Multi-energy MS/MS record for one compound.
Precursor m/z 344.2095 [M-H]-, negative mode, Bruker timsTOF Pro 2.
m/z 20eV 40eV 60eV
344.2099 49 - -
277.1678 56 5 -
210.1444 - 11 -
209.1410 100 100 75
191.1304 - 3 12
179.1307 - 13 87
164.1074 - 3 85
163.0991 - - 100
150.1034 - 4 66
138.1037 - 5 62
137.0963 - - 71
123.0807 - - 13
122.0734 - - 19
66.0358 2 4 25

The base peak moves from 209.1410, C10H17N4O-, at the lowest energy to 163.0991, C8H11N4-, at the highest.
FORMULA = C18H27N5O2
NAME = 1-[2-(3-tert-butyl-1H-1,2,4-triazol-5-yl)morpholin-4-yl]-3-(1H-pyrrol-1-yl)butan-1-one
SMILES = c1(C2CN(C(=O)CC(C)n3cccc3)CCO2)nc(C(C)(C)C)n[nH]1
